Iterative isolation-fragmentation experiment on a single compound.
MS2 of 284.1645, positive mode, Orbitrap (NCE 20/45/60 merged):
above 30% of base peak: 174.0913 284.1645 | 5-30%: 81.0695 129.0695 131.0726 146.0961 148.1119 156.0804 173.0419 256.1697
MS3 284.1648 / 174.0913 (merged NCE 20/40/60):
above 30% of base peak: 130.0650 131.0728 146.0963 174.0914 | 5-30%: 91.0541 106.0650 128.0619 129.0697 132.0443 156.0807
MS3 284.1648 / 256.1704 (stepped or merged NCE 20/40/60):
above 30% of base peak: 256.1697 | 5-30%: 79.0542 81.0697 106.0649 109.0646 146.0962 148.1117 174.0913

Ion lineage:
C18H22NO2+, minus C7H10O gives C11H12NO+
C18H22NO2+, minus CO gives C17H22NO+
What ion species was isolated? [M+H-H2O]+. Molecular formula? C18H23NO3. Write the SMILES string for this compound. O=C(O)C1CCCCC1C(=O)Nc1cccc2c1CCCC2.
